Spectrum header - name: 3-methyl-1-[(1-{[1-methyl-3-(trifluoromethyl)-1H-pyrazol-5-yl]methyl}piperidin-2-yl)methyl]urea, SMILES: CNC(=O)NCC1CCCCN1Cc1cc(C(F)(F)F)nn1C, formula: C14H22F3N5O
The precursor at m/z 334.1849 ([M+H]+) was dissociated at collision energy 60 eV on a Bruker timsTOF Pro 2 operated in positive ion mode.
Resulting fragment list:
mz,intensity,formula
68.995,2,CF3+
84.081,3,C5H10N+
110.022,10,
116.031,3,C5H4F2N+
134.022,3,C5H3F3N+
163.048,100,C6H6F3N2+
Collision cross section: 171.1
